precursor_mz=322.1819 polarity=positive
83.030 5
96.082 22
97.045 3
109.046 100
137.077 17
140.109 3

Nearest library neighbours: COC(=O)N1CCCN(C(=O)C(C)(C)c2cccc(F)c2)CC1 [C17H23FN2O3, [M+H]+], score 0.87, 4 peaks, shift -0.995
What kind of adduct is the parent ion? [M+H]+
Empirical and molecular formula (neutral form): C18H24FNO3
Q: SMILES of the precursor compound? CC(C)(C(=O)N1CCCC(CCC(=O)O)C1)c1ccc(F)cc1
Instrument: Bruker timsTOF Pro 2
Which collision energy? 60 eV
Collision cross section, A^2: 171.8
